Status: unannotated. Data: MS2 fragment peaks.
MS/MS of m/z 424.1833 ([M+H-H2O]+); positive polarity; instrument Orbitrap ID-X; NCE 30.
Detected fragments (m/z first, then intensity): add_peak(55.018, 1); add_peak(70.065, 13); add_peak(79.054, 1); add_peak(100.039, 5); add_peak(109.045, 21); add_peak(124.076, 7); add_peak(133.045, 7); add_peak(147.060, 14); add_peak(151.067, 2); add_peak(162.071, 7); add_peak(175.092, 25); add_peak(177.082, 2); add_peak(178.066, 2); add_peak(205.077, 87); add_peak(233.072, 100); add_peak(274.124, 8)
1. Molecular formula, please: C24H25F2N3O3
2. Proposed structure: Cc1cc(-c2noc(CCC(=O)N3CCCC3CC(O)c3ccc(F)cc3)n2)ccc1F
